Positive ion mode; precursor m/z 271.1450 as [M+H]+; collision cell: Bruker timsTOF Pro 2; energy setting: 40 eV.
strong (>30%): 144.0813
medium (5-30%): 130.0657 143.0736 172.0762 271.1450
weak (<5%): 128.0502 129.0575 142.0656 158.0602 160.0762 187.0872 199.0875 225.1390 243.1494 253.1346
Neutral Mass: 270.1368
Fragments: 172.0762 C11H10NO+, 144.0813 C10H10N+, 143.0736 C10H9N+, 130.0657 C9H8N+, 129.0575 C9H7N+
Formula: C16H18N2O2
Smiles: Cc1cc(C(=O)N2CCC(O)CC2)c2ccccc2n1
Name: 1-(2-methylquinoline-4-carbonyl)piperidin-4-ol
